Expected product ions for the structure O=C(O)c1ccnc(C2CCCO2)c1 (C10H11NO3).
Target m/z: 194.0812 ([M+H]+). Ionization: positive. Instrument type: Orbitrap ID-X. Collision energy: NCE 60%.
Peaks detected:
{"mz": [57.0336,80.0495,92.0495,93.0574,103.0543,110.0602,116.0496,117.0574,118.0652,130.0652,131.0730,133.0523,137.0472,144.0445,150.0551,154.0500,161.0472,162.0550,164.0707,174.0552], "rel_int": [0.06,0.04,0.05,0.06,0.04,0.04,0.06,0.37,0.06,1.00,0.51,0.08,0.26,0.31,0.06,0.06,0.65,0.18,0.07,0.17], "ann": ["C3H5O+","C5H6N+","C6H6N+","C6H7N+","C8H7+","C6H8NO+","C8H6N+","C8H7N+","C8H8N+","C9H8N+","C9H9N+","C8H7NO+","C7H7NO2+","C9H6NO+","C8H8NO2+","C7H8NO3+","C9H7NO2+","C9H8NO2+","C9H10NO2+",""]}
